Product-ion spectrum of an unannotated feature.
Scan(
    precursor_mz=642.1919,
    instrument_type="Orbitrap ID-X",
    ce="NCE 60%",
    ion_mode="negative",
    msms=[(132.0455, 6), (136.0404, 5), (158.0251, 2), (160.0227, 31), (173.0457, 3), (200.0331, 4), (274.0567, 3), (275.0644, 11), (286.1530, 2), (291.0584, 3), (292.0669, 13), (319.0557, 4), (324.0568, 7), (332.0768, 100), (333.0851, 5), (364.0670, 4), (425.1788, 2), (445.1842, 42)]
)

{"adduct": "[M+Cl]-", "formula": "C32H32F3N5O2S", "groups": "amide; tertiary amine; benzene ring; pyridine; piperazine; thiophene; trifluoromethyl", "name": "ALW-II-41-27", "smiles": "CCN1CCN(Cc2ccc(NC(=O)c3ccc(C)c(NC(=O)c4cncc(-c5cccs5)c4)c3)cc2C(F)(F)F)CC1"}
